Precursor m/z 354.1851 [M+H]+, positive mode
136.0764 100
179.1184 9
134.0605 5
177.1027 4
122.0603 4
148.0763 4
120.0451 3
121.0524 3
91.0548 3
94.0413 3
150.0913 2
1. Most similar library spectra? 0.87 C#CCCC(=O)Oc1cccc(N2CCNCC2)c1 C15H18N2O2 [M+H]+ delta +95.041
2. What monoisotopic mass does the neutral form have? 353.1773
3. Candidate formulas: C17H25ClFN5 (-1.2 ppm), C17H27N3O3S (+1.4 ppm), C17H30ClF2NS (+6.4 ppm), C14H29Cl2N5O (+8.2 ppm); 42 CHNOPSFCl formulas within 10 ppm
4. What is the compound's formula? C17H27N3O3S
5. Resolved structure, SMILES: CN(C1CCCCC1)S(=O)(=O)N1CCN(c2cccc(O)c2)CC1
6. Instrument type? Bruker timsTOF Pro 2
7. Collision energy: 60 eV
8. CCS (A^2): 185.2
